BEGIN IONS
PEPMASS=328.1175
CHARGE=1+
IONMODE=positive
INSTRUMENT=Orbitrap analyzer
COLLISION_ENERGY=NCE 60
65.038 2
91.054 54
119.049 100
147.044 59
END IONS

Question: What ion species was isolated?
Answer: [M+H]+
Question: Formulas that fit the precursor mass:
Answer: C18H17NO5 (-1.4 ppm), C9H19F2N7S2 (-2.8 ppm), C13H20F3NO3S (-4.2 ppm), C12H23Cl2N3O3 (-4.4 ppm); 27 CHNOPSFCl formulas within 5 ppm
Question: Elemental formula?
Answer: C18H17NO5
Question: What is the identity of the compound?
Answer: (2S)-3-(4-hydroxyphenyl)-2-[3-(4-hydroxyphenyl)prop-2-enamido]propanoic acid
Question: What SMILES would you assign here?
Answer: O=C(C=Cc1ccc(O)cc1)NC(Cc1ccc(O)cc1)C(=O)O
